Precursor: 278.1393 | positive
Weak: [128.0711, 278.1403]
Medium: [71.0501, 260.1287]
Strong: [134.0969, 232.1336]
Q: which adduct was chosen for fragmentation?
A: [M+H]+
Q: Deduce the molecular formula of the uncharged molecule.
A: C15H19NO4
Q: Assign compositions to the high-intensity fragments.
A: 260.1287 C15H18NO3+; 232.1336 C14H18NO2+; 134.0969 C9H12N+; 71.0501 C4H7O+
Q: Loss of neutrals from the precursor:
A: H2O (water) to 260.1287, CH2O2 (formic acid (or H2O + CO)) to 232.1336
Q: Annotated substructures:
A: carboxylic acid; amide; benzene ring
Q: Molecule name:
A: 2-methyl-3-{[(2S)-oxolan-2-yl]formamido}-2-phenylpropanoic acid
Q: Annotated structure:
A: O=C(NCC(C)(C(=O)O)c1ccccc1)C1CCCO1
Q: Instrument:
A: Bruker timsTOF Pro 2
Q: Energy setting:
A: 20 eV
Q: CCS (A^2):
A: 159.7
